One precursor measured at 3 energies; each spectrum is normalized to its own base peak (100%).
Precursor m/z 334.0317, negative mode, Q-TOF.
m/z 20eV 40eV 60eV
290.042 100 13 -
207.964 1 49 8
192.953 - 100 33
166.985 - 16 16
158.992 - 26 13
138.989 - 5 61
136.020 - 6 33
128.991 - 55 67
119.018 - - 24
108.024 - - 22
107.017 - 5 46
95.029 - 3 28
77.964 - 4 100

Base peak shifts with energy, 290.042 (C12H14ClFNO2S-) first, then 77.964 (NO2S-) at the top of the ramp.
ADDUCT: [M-H]-
FRAGMENTS: 290.042 C12H14ClFNO2S-, 207.964 C6H4ClFNO2S-, 192.953 C6H3ClFO2S-, 166.985 C7H2FNOS-, 158.992 C6H4FO2S-, 128.991 C6H3ClF-, 119.018 C4H7O2S-, 95.029 C6H4F-
FORMULA: C13H15ClFNO4S
SMILES: CCC1C(C(=O)O)CCN1S(=O)(=O)c1ccc(F)cc1Cl
NAME: 1-(2-chloro-4-fluorobenzenesulfonyl)-2-ethylpyrrolidine-3-carboxylic acid
